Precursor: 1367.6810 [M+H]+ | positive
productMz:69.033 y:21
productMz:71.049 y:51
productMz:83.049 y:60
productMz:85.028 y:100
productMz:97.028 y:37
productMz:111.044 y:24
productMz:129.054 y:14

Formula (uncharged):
C65H106O30
Fragment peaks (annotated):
85.028 C4H5O2+; 83.049 C5H7O+; 71.049 C4H7O+
Translate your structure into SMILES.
CC1OC(OC2C(CO)OC(OCC3OC(OC(=O)C45CCC(C)(C)CC4C4=CCC6C7(C)CCC(OC8OCC(O)C(O)C8OC8OC(CO)C(O)C(O)C8OC8OC(C)C(O)C(O)C8O)C(C)(C)C7CCC6(C)C4(C)CC5)C(O)C(O)C3O)C(O)C2O)C(O)C(O)C1O
Q: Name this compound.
Raddeanoside R8
MS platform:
Orbitrap ID-X
Collision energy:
NCE 60%
